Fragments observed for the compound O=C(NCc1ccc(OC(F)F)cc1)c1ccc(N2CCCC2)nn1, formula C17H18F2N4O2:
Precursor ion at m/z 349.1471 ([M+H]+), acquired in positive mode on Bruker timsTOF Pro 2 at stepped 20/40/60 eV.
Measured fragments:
#M/Z;intensity;annotation
107.0495;0.41;C7H7O+
148.0815;0.03;
150.1027;0.04;C8H12N3+
157.0463;0.16;C8H7F2O+
176.0823;0.04;C9H10N3O+
238.1342;0.08;
281.1401;0.04;C16H17N4O+
349.1486;1.00;C17H19F2N4O2+
